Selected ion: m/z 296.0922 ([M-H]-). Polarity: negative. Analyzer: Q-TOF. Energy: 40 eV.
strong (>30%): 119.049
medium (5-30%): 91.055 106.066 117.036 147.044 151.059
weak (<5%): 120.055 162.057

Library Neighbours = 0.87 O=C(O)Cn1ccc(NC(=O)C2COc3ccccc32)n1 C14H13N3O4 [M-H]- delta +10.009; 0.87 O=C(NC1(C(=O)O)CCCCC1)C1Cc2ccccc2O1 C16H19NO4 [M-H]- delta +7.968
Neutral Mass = 297.1001
Formula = C17H15NO4
Fragments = 147.044 C9H7O2-, 119.049 C8H7O-, 117.036 C8H5O-, 106.066 C7H8N-, 91.055 C7H7-
Smiles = C(NC(=O)C1COc2ccccc21)c1cccc(C(=O)O)c1
